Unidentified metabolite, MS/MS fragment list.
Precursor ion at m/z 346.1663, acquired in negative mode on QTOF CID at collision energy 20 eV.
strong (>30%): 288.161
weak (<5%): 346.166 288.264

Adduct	[M-H]-
Formula	C19H25NO5
Smiles	Cc1cc(C(=O)N2CCOC3CCCCC32)cc(C)c1OCC(=O)O
